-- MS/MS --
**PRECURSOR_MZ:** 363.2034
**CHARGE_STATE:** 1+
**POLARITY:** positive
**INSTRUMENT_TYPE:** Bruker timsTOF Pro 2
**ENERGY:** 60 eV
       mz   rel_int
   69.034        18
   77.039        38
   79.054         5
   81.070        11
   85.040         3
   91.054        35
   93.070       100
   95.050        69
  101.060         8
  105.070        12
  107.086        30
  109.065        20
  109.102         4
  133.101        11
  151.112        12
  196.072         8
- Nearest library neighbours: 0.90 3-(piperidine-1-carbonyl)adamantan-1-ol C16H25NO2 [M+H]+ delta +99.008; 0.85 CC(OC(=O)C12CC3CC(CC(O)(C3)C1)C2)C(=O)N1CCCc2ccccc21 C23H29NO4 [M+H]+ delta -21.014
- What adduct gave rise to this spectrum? [M+H]+
- What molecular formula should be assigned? C18H26N4O4
- Formula, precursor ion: C18H27N4O4+
- Which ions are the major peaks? 109.065 C7H9O+; 107.086 C8H11+; 105.070 C8H9+; 95.050 C6H7O+; 93.070 C7H9+; 91.054 C7H7+; 77.039 C6H5+; 69.034 C4H5O+
- SMILES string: COC1COCC1n1cc(C(=O)NC23CC4CC(CC(O)(C4)C2)C3)nn1
